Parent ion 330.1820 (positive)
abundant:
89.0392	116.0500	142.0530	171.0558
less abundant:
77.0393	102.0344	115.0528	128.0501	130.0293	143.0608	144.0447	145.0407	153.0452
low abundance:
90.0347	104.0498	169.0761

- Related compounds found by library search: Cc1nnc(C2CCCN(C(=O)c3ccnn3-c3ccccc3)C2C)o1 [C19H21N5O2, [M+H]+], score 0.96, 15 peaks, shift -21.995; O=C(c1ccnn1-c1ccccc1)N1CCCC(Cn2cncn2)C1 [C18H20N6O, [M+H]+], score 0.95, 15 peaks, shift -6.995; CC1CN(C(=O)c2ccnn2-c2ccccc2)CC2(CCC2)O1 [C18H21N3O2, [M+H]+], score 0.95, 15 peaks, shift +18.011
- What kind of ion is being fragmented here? [M+H]+
- Neutral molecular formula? C18H23N3O3
- Report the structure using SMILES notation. COCC1CN(C(=O)c2ccnn2-c2ccccc2)CC(C)(C)O1
- Substance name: 6-(methoxymethyl)-2,2-dimethyl-4-(1-phenyl-1H-pyrazole-5-carbonyl)morpholine
- Which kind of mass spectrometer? Bruker timsTOF Pro 2
- Energy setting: 60 eV
- CCS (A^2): 177.0
